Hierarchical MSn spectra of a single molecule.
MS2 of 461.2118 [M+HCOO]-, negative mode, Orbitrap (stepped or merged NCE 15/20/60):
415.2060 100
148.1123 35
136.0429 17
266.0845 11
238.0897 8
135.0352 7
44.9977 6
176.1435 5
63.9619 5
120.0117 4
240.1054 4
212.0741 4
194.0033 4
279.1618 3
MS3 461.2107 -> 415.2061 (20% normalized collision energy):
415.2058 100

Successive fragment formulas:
C24H33N2O5S- -(CH2O2)-> C23H31N2O3S-
FORMULA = C23H32N2O3S
SMILES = CCc1cccc(CC)c1NC(=O)CCc1ccc(S(=O)(=O)NC(C)(C)C)cc1
